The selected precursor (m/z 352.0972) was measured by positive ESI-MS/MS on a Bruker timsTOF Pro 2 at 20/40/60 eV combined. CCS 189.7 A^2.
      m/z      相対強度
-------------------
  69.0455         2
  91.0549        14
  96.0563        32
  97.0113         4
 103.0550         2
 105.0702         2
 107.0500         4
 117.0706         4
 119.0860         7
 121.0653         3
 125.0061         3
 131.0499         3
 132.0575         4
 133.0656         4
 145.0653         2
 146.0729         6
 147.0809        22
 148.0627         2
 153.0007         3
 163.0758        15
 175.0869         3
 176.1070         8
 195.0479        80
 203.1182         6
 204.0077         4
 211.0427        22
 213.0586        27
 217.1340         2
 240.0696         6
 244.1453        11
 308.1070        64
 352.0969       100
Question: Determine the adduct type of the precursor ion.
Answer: [M+H]+
Question: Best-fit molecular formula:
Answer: C15H17N3O5S
Question: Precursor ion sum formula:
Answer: C15H18N3O5S+
Question: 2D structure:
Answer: Cn1ncc(NS(=O)(=O)c2ccc3c(c2)CC(C)(C)O3)c1C(=O)O
